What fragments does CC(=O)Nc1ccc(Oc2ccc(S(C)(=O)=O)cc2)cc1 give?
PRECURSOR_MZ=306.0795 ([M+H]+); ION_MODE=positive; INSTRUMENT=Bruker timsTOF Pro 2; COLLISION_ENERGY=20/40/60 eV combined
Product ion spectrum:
- below 5%: 264.070 108.045 92.050 66.046
- 5-30%: 227.094 185.084 135.068
- above 30% of base peak: 306.080 93.058
CCS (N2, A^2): 183.0
